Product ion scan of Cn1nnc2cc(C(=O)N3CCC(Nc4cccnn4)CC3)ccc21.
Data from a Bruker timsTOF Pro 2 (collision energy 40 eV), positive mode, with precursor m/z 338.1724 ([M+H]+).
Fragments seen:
DOMINANT, over 30%: 160.051 [C8H6N3O+], 132.045
INTERMEDIATE, 5 to 30%: 117.022, 104.050
MINOR, up to 5%: 105.035 [C7H5O+], 96.056 [C4H6N3+], 77.040 [C6H5+]
CCS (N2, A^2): 201.8
